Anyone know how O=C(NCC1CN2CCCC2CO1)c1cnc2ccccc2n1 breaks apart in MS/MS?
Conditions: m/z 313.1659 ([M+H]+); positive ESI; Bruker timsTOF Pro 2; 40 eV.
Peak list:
[70.0654,5]
[84.0810,11]
[94.0652,3]
[96.0810,11]
[98.0604,3]
[98.0966,4]
[112.1122,18]
[114.0918,27]
[122.0965,5]
[126.0918,5]
[129.0450,36]
[131.0605,3]
[138.0917,10]
[140.1073,100]
[143.0606,3]
[157.0399,7]
[159.0551,8]
[183.1133,4]
[186.0666,3]
[313.1663,5]
